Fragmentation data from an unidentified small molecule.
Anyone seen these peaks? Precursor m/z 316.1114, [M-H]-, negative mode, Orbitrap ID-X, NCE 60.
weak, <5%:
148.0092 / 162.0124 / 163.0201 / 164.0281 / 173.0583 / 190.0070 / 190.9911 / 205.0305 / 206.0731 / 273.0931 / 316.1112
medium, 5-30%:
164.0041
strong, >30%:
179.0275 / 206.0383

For [M-H]- the neutral molecule weighs 316.1114 + 1.0073 = 317.1187.
Mass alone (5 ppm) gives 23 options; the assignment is C16H19N3O2S, error -3.5 ppm, RDBE 9.
Breaking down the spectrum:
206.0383 C9H8N3OS-, loss of C7H10O
179.0275 C8H7N2OS-, loss of C8H11NO
Our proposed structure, CC(=O)Nc1ccc2nc(NC(=O)C3CCCCC3)sc2c1, matches the formula C16H19N3O2S.
